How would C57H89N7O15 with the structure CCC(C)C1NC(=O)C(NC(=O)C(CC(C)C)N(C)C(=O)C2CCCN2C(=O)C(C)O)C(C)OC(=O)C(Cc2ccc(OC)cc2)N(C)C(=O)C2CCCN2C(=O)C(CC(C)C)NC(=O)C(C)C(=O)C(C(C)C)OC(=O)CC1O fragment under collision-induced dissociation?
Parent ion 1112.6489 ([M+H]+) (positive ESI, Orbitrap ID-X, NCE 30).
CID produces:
ms2 = {170.0811: (100, "C8H12NO3+"), 297.1809: (57, "C15H25N2O4+"), 142.0861: (44, "C7H12NO2+"), 70.0649: (20, "C4H8N+"), 192.1017: 17, 375.2271: 15, 220.0967: 13, 307.1654: 9}
